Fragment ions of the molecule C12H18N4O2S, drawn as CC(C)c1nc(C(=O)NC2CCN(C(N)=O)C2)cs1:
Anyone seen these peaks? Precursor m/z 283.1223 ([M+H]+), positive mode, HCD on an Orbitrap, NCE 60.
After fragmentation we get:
large, >30% | 153.0481 172.0428
medium, 5-30% | 71.0491 83.9902 111.0012 126.0372 138.0247
small, <5% | 41.0387 43.0543 56.9794 70.0651 154.0433
